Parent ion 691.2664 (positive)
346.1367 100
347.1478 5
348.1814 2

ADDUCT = [2M+H]+
FORMULA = C18H17F2N3O2
INSTRUMENT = Bruker timsTOF Pro 2
COLLISION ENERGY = 20 eV
CCS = 260.0
